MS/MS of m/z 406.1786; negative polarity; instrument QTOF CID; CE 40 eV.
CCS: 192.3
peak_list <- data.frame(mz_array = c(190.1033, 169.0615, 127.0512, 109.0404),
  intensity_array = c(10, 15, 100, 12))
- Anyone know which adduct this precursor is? [M+HCOO]-
- Monoisotopic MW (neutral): 361.1802
- Possible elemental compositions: C19H24FN3O3 (+0.6 ppm), C10H27N5O9 (-1.3 ppm), C13H26F3N3O5 (-5.7 ppm); 54 CHNOPSFCl formulas within 10 ppm
- Formula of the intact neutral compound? C19H24FN3O3
- Top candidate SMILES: CC(=O)NC(CCC(N)=O)C(=O)N1CC2(CCCC2)c2c(F)cccc21
